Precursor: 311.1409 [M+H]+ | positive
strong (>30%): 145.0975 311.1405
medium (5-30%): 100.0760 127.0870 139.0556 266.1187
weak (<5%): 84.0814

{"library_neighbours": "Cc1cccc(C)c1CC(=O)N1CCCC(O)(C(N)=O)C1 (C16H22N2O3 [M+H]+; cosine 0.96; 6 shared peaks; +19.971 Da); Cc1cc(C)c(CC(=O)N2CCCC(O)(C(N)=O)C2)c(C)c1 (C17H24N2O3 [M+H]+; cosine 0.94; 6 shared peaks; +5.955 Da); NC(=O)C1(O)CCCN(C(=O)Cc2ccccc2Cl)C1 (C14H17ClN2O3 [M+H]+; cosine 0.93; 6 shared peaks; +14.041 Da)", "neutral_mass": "310.1329", "candidate_formulas": "C10H23ClN6OS (-2.0 ppm), C15H19FN2O4 (+2.4 ppm), C13H16F2N6O (-5.6 ppm); 37 CHNOPSFCl formulas within 10 ppm", "formula": "C15H19FN2O4", "smiles": "COc1ccc(F)cc1CC(=O)N1CCCC(O)(C(N)=O)C1", "name": "1-[2-(5-fluoro-2-methoxyphenyl)acetyl]-3-hydroxypiperidine-3-carboxamide", "instrument": "Bruker timsTOF Pro 2", "collision_energy": "20 eV", "ccs": "167.2"}
